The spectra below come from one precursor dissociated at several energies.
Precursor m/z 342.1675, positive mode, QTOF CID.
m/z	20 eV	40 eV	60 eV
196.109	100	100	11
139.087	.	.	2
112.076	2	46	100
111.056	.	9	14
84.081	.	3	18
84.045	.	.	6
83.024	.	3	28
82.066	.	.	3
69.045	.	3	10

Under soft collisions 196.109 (C9H14N3O2+) leads; under hard collisions 112.076 (C6H10NO+) leads.
Question: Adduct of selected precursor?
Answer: [M+H]+
Question: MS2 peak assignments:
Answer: 196.109 C9H14N3O2+, 112.076 C6H10NO+, 111.056 C5H7N2O+, 84.081 C5H10N+, 83.024 C3H3N2O+, 69.045 C3H5N2+
Question: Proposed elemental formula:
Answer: C16H19N7O2
Question: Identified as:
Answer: (2R,6R)-2-methyl-6-(3-methyl-1,2,4-oxadiazol-5-yl)-4-[(1-phenyl-1H-1,2,3,4-tetrazol-5-yl)methyl]morpholine
Question: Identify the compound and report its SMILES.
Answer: Cc1noc(C2CN(Cc3nnnn3-c3ccccc3)CC(C)O2)n1
